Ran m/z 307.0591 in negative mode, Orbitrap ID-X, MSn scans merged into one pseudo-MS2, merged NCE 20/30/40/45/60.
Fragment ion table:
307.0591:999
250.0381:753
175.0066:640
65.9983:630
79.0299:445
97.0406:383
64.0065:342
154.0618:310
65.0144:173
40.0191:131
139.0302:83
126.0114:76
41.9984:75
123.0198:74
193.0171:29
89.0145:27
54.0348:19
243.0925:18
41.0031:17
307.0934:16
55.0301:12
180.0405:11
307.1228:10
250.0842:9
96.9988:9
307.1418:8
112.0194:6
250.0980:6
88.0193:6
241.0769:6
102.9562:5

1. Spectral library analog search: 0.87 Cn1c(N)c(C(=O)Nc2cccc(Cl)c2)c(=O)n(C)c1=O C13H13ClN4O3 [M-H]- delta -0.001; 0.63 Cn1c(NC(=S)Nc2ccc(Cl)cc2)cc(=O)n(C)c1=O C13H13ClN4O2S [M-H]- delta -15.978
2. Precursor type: [M-H]-
3. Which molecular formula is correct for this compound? C13H13ClN4O3
4. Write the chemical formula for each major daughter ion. 154.0618 C6H8N3O2-; 97.0406 C4H5N2O-; 79.0299 C4H3N2-
5. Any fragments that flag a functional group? 41.9984 = cyanate
6. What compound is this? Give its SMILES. Cn1c(NC(=O)Nc2cccc(Cl)c2)cc(=O)n(C)c1=O
